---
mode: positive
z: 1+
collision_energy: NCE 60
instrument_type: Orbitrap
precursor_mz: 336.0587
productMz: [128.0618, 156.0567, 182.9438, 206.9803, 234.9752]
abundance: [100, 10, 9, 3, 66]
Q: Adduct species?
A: [M+H]+
Q: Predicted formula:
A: C16H18BrNO2
Q: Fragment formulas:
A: 234.9752 C11H8BrO+; 206.9803 C10H8Br+; 156.0567 C11H8O+; 128.0618 C10H8+
Q: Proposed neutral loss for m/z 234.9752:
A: C5H11NO
Q: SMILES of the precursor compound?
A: Brc1ccc(-c2ccc(CNCC3CCCO3)o2)cc1
